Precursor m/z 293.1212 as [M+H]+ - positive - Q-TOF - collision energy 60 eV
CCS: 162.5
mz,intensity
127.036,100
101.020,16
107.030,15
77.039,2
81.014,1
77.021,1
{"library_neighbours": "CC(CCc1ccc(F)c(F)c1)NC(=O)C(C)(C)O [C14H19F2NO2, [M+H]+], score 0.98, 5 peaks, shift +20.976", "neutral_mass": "292.1136", "candidate_formulas": "C14H14F2N4O (+1.2 ppm), C10H21N4O2PS (+5.6 ppm), C15H23Cl2F (-7.4 ppm), C8H19ClF2N4O3 (+8.7 ppm); 31 CHNOPSFCl formulas within 10 ppm", "formula": "C14H14F2N4O", "groups": "amide, benzene ring, aryl fluoride", "smiles": "Cc1n[nH]nc1C(=O)N(Cc1ccc(F)cc1F)C1CC1", "name": "N-cyclopropyl-N-[(2,4-difluorophenyl)methyl]-5-methyl-2H-1,2,3-triazole-4-carboxamide"}
